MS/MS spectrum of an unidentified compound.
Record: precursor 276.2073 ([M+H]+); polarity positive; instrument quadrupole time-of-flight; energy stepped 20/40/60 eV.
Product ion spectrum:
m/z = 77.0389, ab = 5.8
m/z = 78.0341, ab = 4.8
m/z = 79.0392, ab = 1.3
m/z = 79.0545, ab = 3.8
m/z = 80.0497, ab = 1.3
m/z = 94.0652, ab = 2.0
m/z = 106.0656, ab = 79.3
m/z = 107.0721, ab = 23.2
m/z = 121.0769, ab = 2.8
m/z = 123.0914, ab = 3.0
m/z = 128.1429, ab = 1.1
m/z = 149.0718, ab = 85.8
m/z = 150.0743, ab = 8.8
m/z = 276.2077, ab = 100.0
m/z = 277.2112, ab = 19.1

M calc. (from [M+H]+): 276.2073 - 1.0073 = 275.2000 Da
Entry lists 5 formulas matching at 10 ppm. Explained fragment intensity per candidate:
C16H25N3O +0.9 ppm, 78%
C13H26FN3O2 -3.2 ppm, 0%
C14H30NO2P -5.1 ppm, 0%
C9H22FN9 +6.6 ppm, 5%
C16H25N3O explains m/z 149.0718 as C8H9N2O+, a fragment for which C9H22FN9 has no subformula.
Selected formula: C16H25N3O (error +0.9 ppm, RDBE 6).
My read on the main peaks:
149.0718 C8H9N2O+, loss of C8H17N
123.0914 C7H11N2+, loss of C9H15NO
106.0656 C7H8N+, loss of C9H18N2O
78.0341 C5H4N+, loss of C11H22N2O
77.0389 C6H5+, loss of C10H21N3O
Substructures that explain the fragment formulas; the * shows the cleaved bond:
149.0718 *C(=O)NCc1cccnc1C
123.0914 *NCc1cccnc1C
106.0656 *Cc1cccnc1C
78.0341 *c1cccnc1*
ID: Cc1ncccc1CNC(=O)NC1CC1CC(C)(C)C  FORMULA: C16H25N3O
